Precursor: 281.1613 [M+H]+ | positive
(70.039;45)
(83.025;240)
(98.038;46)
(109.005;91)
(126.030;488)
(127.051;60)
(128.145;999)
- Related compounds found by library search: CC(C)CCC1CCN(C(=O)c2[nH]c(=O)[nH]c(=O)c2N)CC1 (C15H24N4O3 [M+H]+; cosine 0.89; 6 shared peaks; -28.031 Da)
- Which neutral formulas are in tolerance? C13H20N4O3 (+1.7 ppm), C11H22F2N4S (+2.5 ppm), C8H21ClN8O (+4.8 ppm), C13H20F4N2 (-8.0 ppm), C13H23ClF2N2 (+8.0 ppm); 11 CHNOPSFCl formulas within 10 ppm
- Chemical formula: C13H20N4O3
- Top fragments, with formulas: 128.145 C8H18N+; 126.030 C4H4N3O2+; 83.025 C3H3N2O+
- Anyone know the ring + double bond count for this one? 6
- Predicted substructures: amide, piperidine, pyrimidine
- What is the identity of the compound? 5-amino-6-[4-(propan-2-yl)piperidine-1-carbonyl]-1,2,3,4-tetrahydropyrimidine-2,4-dione
- Any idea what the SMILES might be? CC(C)C1CCN(C(=O)c2[nH]c(=O)[nH]c(=O)c2N)CC1
- Instrument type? Bruker timsTOF Pro 2
- CE: 60 eV
- Collision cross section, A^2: 166.9
